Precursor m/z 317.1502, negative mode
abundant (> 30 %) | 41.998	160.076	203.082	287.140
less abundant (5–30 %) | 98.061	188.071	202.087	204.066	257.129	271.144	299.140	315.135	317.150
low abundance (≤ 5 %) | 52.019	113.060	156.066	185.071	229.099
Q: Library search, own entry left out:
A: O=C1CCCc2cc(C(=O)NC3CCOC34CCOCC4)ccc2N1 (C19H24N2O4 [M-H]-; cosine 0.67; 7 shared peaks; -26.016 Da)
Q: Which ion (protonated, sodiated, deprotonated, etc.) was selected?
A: [M-H]-
Q: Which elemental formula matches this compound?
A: C17H22N2O4
Q: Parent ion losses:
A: CH2O (formaldehyde) to 287.140
Q: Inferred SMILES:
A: O=C(NC1(CO)CCOCC1)c1cccc(N2CCCC2=O)c1
Q: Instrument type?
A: Orbitrap ID-X
Q: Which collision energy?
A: NCE 45%
